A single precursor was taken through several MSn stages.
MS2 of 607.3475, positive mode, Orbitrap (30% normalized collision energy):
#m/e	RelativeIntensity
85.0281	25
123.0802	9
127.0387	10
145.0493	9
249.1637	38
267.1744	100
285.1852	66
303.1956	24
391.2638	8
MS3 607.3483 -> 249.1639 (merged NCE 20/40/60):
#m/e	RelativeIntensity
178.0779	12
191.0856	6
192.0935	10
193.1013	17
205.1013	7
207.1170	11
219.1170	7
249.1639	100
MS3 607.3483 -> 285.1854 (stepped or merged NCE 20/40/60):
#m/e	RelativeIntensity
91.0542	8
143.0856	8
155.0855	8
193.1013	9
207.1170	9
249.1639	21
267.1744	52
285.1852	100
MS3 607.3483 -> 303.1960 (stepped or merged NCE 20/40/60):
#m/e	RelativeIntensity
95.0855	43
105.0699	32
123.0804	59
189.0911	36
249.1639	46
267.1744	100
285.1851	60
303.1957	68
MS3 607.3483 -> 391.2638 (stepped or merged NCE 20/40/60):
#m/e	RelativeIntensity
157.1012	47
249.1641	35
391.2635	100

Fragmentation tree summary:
C33H51O10+ -(C14H30O10)-> C19H21+
C33H51O10+ -(C14H26O8)-> C19H25O2+
C33H51O10+ -(C14H24O7)-> C19H27O3+
C33H51O10+ -(C6H16O8)-> C27H35O2+
ADDUCT	[M+H]+
FORMULA	C33H50O10
CLASS	Lipids and lipid-like molecules > Steroids and steroid derivatives > Steroidal glycosides
NP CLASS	Terpenoids / Steroids
NAME	(1beta,3beta,9xi,11alpha,14xi)-1,3,11-Trihydroxyfurosta-5,20(22),25-trien-27-yl beta-D-glucopyranoside
SMILES	C12C(O)CC3(C)C(CC4OC(CCC(=C)COC5OC(CO)C(O)C(O)C5O)=C(C)C43)C1CC=C1CC(O)CC(O)C12C
